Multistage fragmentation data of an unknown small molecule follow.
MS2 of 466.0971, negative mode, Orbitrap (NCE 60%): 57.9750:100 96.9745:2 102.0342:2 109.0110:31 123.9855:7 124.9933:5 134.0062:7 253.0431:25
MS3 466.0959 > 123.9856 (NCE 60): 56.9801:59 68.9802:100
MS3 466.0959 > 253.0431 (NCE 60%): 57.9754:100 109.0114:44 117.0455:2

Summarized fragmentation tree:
C25H16N5O3S- -(C20H14N4O2)-> C5H2NOS-
C25H16N5O3S- -(C11H7N3O2)-> C14H9N2OS-
Which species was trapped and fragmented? [M-H]-
Q: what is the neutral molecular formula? C25H17N5O3S
What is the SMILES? O=C(NN=Cc1ccc(Sc2nc3ccccc3c(=O)n2-c2ccccc2)o1)c1ccncc1
